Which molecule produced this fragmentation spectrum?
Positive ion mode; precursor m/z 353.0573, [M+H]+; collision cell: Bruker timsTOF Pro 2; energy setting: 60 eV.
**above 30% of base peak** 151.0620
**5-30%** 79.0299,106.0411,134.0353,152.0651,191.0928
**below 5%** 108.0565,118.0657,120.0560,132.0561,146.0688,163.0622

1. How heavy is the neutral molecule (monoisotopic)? 352.0494
2. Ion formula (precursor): C15H15Cl2N4O2+
3. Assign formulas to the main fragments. 191.0928 C9H11N4O+, 151.0620 C6H7N4O+, 79.0299 C4H3N2+
4. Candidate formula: C15H14Cl2N4O2
5. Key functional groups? amide; benzene ring; pyrrolidine; aryl chloride
6. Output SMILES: NC(=O)c1ccc(N2CCC(Oc3ccc(Cl)c(Cl)c3)C2)nn1
